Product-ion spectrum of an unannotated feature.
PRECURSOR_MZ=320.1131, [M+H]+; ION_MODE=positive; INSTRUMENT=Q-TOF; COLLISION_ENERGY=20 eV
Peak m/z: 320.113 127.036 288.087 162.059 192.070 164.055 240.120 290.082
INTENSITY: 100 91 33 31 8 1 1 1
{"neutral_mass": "319.1054", "formula": "C14H19F2NO3S", "smiles": "O=S1(=O)CCC(N(CCOC)Cc2cccc(F)c2F)C1"}
